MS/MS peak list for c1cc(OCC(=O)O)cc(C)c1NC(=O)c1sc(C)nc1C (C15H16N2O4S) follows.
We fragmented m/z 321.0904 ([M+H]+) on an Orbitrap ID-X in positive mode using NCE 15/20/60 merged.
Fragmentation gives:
Strong (30-100%): [112.021 [C5H6NS+] / 321.090 [C15H17N2O4S+]]
Medium (5-30%): [44.979 / 70.995 / 73.010 / 113.029 [C5H7NS+] / 114.037 [C5H8NS+] / 140.016 [C6H6NOS+]]
